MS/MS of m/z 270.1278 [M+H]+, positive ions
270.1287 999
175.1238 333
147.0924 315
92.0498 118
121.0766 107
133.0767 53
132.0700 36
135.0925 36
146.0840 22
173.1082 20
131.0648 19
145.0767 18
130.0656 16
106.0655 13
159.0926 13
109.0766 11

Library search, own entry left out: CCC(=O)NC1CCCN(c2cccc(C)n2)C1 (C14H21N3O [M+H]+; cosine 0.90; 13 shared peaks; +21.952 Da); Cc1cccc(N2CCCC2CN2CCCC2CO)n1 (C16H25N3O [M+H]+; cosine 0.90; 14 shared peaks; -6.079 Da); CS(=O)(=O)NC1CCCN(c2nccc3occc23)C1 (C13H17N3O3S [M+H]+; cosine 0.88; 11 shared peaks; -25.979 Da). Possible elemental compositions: C12H19N3O2S (+2.7 ppm), C10H21FNO4P (+4.8 ppm), C9H18ClF2N5 (-5.0 ppm); 19 CHNOPSFCl formulas within 10 ppm. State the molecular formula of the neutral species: C12H19N3O2S. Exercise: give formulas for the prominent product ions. 175.1238 C11H15N2+; 147.0924 C9H11N2+; 92.0498 C6H6N+. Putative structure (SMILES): Cc1cccc(N2CCCC(NS(C)(=O)=O)C2)n1. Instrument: Bruker timsTOF Pro 2. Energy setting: stepped 20/40/60 eV. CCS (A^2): 154.6.
